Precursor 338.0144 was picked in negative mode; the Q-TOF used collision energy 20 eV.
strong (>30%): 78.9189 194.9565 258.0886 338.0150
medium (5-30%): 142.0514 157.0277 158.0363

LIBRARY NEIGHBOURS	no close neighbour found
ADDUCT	[M-H]-
FORMULA	C13H14BrN3O3
PRECURSOR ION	C13H13BrN3O3-
FRAGMENTS	258.0886 C13H12N3O3-; 194.9565 C7H4BrN2-; 158.0363 C8H4N3O-; 142.0514 C6H8NO3-; 78.9189 Br-
NEUTRAL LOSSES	BrH (hydrogen bromide) to 258.0886
SMILES	O=C(NC1CCOCC1O)c1cnn2cccc(Br)c12
